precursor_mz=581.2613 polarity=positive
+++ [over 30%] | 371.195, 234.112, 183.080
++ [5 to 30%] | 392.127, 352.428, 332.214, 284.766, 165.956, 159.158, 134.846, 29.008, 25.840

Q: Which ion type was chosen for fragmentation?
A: [2M+H]+
Q: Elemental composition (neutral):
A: C15H18N2O4
Q: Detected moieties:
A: amide, carbamate, benzene ring
Q: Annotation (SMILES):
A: Cc1ccc(OC(C)C(=O)N2CC3(CNC(=O)O3)C2)cc1
Q: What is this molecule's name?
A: 2-[2-(4-methylphenoxy)propanoyl]-5-oxa-2,7-diazaspiro[3.4]octan-6-one
Q: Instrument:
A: Bruker timsTOF Pro 2
Q: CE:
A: 60 eV
Q: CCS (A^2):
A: 233.7
